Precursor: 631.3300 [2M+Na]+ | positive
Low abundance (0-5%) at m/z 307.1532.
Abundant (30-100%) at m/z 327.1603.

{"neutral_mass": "304.1699", "formula": "C16H21FN4O", "instrument": "Bruker timsTOF Pro 2", "collision_energy": "40 eV", "ccs": "252.9"}
